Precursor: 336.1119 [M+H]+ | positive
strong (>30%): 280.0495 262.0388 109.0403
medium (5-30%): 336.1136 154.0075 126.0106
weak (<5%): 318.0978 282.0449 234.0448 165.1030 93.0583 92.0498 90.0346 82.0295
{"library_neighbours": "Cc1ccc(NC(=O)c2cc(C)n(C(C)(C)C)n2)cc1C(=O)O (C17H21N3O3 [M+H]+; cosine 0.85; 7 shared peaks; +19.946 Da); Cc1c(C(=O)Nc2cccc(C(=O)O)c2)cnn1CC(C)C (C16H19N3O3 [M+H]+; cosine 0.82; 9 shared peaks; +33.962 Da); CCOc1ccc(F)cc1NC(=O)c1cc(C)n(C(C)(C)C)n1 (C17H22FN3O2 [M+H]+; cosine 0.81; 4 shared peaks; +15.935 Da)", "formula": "C16H18ClN3O3", "precursor_ion": "C16H19ClN3O3+", "fragments": "280.0495 C12H11ClN3O3+, 262.0388 C12H9ClN3O2+, 154.0075 C7H5ClNO+, 126.0106 C6H5ClN+, 109.0403 C5H5N2O+", "smiles": "Cc1c(C(=O)Nc2ccc(Cl)c(C(=O)O)c2)cnn1C(C)(C)C", "instrument": "Bruker timsTOF Pro 2", "collision_energy": "stepped 20/40/60 eV", "ccs": "265.1"}
